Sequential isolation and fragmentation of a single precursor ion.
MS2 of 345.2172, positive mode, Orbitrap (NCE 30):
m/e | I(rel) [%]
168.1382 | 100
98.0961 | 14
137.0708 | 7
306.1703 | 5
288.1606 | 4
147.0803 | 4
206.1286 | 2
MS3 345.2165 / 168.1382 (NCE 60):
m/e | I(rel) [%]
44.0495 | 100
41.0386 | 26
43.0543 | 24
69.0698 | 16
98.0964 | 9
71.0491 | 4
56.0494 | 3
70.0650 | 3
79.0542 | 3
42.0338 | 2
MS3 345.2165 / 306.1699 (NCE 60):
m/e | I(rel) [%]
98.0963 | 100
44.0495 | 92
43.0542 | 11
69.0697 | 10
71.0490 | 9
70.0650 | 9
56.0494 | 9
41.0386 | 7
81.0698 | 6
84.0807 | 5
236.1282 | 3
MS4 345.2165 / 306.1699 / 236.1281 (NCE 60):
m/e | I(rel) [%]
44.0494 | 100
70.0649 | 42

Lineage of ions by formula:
C20H29N2O3+, minus C10H11NO2 gives C10H18NO+
What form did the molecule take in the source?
[M+H]+
What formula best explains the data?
C20H28N2O3
Structure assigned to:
4-[(1-BUTANOYLPIPERIDIN-3-YL)METHOXY]-N-CYCLOPROPYLBENZAMIDE
In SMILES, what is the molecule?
CCCC(=O)N1CCCC(COc2ccc(C(=O)NC3CC3)cc2)C1
